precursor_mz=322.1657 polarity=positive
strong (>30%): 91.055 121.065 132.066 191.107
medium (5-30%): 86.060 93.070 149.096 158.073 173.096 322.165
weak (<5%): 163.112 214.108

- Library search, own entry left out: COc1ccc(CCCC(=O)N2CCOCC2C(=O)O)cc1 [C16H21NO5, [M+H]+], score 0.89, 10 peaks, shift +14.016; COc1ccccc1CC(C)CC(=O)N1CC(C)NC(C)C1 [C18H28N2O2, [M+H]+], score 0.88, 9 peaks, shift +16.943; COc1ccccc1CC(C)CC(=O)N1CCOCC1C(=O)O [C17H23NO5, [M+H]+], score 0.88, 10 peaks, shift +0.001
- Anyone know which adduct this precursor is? [M+H]+
- Proposed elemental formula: C17H23NO5
- Precursor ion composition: C17H24NO5+
- Key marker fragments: 91.055 = benzyl/tropylium
- Rings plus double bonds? 7
- What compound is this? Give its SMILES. COc1ccccc1CC(C)CC(=O)N1CCOC(C(=O)O)C1
- MS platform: Bruker timsTOF Pro 2
- CE: 20/40/60 eV combined
- CCS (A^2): 172.9
